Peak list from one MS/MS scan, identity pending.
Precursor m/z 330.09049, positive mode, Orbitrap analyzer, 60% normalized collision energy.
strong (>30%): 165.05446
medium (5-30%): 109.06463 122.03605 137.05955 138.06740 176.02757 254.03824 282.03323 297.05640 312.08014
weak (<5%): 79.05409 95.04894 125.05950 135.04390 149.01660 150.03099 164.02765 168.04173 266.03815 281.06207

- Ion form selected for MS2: [M+H]+
- Monoisotopic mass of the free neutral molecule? 329.0834
- Ion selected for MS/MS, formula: C16H16N3O3S+
- Which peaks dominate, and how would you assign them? 297.05640 C15H11N3O2S+, 282.03323 C14H8N3O2S+, 176.02757 C8H6N3S+, 165.05446 C9H9O3+, 138.06740 C8H10O2+, 137.05955 C8H9O2+, 122.03605 C7H6O2+, 109.06463 C7H9O+
- Which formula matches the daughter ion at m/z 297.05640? C15H11N3O2S+
- Identify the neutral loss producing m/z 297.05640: CH5O
- Diagnostic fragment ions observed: 135.04390 = methylenedioxybenzyl or methoxybenzoyl
- Formula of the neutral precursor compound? C16H15N3O3S
- Total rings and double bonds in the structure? 11
- What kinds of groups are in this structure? amide, methoxy, benzene ring
- Connectivity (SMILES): COc1ccc(C(=O)Nc2c(C)ccc3nsnc23)c(OC)c1
